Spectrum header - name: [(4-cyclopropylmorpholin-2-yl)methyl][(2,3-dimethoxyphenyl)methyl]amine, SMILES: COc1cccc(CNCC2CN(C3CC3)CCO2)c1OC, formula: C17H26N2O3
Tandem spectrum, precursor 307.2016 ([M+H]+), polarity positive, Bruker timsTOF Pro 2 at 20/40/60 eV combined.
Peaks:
77.040[2] C6H5+
91.055[19] C7H7+
121.065[2] C8H9O+
128.108[5] C7H14NO+
135.045[37] C8H7O2+
136.053[100] C8H8O2+
151.076[69] C9H11O2+
180.103[12] C10H14NO2+
307.203[15] C17H27N2O3+
